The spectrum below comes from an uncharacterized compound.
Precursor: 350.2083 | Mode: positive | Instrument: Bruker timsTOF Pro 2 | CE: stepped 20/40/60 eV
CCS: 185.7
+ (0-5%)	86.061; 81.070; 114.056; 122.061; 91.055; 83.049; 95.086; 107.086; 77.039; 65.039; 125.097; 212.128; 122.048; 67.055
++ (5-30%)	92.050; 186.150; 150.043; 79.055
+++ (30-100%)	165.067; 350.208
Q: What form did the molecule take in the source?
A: [M+H]+
Q: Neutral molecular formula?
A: C18H27N3O4
Q: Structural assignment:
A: C1OCCN(C(=O)Nc2nc(C)ccc2OC)C1CC1CCOCC1
